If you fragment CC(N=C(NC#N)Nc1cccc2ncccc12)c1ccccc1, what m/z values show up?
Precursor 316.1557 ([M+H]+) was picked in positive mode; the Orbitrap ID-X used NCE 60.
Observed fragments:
195.0668	70
170.0716	100
145.0761	5
129.0575	5
105.0699	61
103.0543	3
95.0492	2
79.0542	5
